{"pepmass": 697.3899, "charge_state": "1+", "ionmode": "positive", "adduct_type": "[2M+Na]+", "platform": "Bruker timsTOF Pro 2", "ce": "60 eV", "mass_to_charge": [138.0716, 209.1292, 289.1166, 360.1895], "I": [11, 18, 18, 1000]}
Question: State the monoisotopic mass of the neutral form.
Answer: 337.2002
Question: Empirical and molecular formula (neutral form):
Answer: C17H27N3O4
Question: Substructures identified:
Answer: carboxylic acid; amide; urea; piperidine; pyrrolidine
Question: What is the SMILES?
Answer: CC1(C(=O)O)CCN(C(=O)C2CCCN(C(=O)N3CCCC3)C2)C1
